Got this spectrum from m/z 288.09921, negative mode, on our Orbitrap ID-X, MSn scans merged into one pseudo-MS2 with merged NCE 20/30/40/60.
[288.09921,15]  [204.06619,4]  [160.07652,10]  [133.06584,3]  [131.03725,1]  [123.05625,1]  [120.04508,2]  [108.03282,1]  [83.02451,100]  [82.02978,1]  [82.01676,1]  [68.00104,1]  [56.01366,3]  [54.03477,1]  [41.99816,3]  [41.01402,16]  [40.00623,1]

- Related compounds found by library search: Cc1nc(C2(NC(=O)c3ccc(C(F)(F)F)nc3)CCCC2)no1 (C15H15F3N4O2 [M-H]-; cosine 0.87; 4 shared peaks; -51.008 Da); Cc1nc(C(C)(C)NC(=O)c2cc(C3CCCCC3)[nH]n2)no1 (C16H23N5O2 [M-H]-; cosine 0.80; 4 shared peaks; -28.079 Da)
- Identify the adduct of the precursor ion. [M-H]-
- What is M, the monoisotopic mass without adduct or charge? 289.1063
- Possible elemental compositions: C14H15N3O4 (+0.8 ppm), C14H21ClFNS (-0.8 ppm), C11H19ClF3NO2 (+2.9 ppm), C10H19F3NO3P (+3.5 ppm), C11H22ClF2NOS (-4.8 ppm); 17 CHNOPSFCl formulas within 5 ppm
- Neutral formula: C14H15N3O4
- Substructure-indicative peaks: 41.99816 = cyanate
- Compound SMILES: CCC(NC(=O)c1cccc(C(=O)O)c1)c1noc(C)n1
